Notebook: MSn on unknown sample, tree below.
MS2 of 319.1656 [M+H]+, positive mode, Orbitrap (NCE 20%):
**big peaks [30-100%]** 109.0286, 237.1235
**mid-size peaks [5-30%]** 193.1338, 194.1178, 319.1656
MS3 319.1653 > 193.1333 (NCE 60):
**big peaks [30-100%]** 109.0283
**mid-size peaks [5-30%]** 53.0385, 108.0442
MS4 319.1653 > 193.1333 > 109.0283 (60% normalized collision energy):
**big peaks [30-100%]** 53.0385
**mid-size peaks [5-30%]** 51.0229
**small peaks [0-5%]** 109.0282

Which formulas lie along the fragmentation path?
C17H23N2O4+ -(C6H6O3)-> C11H17N2O+
1. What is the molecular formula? C17H22N2O4
2. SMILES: Cc1ccc(C(=O)NCC(C)(C)CNC(=O)c2ccc(C)o2)o1
